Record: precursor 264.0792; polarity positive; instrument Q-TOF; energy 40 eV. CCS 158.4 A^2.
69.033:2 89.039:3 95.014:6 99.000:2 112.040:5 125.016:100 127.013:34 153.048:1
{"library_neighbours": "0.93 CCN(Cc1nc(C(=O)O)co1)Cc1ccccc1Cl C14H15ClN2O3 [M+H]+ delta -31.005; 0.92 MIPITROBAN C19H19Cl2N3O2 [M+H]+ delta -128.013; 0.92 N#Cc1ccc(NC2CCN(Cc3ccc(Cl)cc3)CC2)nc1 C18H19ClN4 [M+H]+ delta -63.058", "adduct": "[M+H]+", "formula": "C14H14ClNO2", "precursor_ion": "C14H15ClNO2+", "diagnostic_ions": "125.016 = chlorobenzyl", "name": "N-[1-(4-chlorophenyl)propyl]furan-3-carboxamide", "smiles": "CCC(NC(=O)c1ccoc1)c1ccc(Cl)cc1"}
